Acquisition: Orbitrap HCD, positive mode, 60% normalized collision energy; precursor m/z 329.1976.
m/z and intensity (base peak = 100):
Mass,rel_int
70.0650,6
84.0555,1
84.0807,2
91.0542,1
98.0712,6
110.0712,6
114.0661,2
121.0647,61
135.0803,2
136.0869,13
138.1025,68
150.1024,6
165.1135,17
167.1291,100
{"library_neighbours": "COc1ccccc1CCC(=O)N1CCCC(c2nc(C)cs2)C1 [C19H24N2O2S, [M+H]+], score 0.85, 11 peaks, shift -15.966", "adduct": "[M+H]+", "neutral_mass": "328.1899", "candidate_formulas": "C11H24N10S (-0.9 ppm), C18H24N4O2 (+1.2 ppm), C13H25ClN8 (+3.8 ppm); 14 CHNOPSFCl formulas within 5 ppm", "formula": "C18H24N4O2", "rdbe": "9", "smiles": "COc1ccc(CCC(=O)N2CCCC(c3n[nH]c(C)n3)C2)cc1", "name": "3-(4-METHOXYPHENYL)-1-[3-(5-METHYL-4H-1,2,4-TRIAZOL-3-YL)PIPERIDIN-1-YL]PROPAN-1-ONE"}
